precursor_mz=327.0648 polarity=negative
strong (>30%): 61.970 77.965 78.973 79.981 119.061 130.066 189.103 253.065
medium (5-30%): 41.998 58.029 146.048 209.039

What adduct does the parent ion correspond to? [M-H]-
So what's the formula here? C13H16N2O6S
SMILES: CC(=O)N1CCCc2cc(S(=O)(=O)NOCC(=O)O)ccc21
MS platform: Orbitrap ID-X
Which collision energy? NCE 60%
